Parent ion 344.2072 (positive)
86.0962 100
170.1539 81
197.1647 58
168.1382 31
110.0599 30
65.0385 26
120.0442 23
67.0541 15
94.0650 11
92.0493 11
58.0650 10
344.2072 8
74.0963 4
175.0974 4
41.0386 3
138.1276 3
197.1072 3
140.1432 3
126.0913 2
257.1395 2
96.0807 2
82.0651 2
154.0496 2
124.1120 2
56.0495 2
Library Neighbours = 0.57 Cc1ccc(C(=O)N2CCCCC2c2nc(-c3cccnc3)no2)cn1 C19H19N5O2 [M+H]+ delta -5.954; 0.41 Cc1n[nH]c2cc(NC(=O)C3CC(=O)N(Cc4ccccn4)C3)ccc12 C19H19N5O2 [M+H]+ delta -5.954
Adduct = [M+H]+
Neutral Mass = 343.2008
Candidate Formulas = C10H29N7O4S (-0.7 ppm), C15H29ClF3N3 (-0.8 ppm), C18H25N5O2 (-2.6 ppm), C11H30N5O5P (+4.3 ppm); 15 CHNOPSFCl formulas within 5 ppm
Formula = C18H25N5O2
Fragments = 197.1647 C11H21N2O+; 170.1539 C10H20NO+; 86.0962 C5H12N+
Groups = amide, tertiary amine, pyridine, pyrrolidine
Smiles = CCN(CC)CC12COCC1CN(C(=O)c1nnn3ccccc13)C2
Instrument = Orbitrap ID-X, MSn scans merged into one pseudo-MS2
Collision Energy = stepped or merged NCE 20/30/40/60
